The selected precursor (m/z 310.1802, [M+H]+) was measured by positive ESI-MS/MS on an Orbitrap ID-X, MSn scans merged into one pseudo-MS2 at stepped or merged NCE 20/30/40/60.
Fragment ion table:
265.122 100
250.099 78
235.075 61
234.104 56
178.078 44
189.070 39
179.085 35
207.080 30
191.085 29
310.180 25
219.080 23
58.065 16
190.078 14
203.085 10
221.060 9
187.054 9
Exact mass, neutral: 309.1729
Deduce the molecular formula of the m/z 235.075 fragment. C16H11O2+
Neutral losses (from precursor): C2H7N (dimethylamine or ethylamine) to 265.122
Do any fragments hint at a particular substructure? 58.065 = dimethyliminium
Give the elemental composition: C20H23NO2
Calc. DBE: 10
Compound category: Alkaloids and derivatives > 6,6a-secoaporphines
Compound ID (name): Atherosperminine
SMILES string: N(C)(C)CCc1cc(OC)c(OC)c2c1ccc1ccccc12
